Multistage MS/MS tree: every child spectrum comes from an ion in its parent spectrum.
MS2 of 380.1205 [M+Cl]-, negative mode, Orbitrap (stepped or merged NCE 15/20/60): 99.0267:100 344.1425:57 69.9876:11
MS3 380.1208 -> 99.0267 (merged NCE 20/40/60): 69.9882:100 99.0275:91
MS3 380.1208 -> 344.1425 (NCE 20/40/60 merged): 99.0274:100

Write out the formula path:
C18H23ClN3O2S- -(ClH)-> C18H22N3O2S-
Determine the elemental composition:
C18H23N3O2S
SMILES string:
CCCc1nnsc1C(=O)NCC1(c2ccccc2)CCOCC1
